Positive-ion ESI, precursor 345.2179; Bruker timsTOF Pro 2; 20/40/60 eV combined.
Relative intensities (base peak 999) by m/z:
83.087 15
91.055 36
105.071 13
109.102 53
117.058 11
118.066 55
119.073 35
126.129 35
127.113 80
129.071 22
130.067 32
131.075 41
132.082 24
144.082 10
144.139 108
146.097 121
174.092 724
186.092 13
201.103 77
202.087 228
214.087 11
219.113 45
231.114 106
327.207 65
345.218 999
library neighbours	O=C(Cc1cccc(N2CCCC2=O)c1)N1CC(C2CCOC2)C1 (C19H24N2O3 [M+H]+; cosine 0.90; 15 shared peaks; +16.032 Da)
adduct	[M+H]+
formula	C20H28N2O3
fragments	202.087 C12H12NO2+, 174.092 C11H12NO+, 146.097 C10H12N+
smiles	CCC1(CNC(=O)Cc2cccc(N3CCCC3=O)c2)CCOCC1
name	N-[(4-ethyloxan-4-yl)methyl]-2-[3-(2-oxopyrrolidin-1-yl)phenyl]acetamide
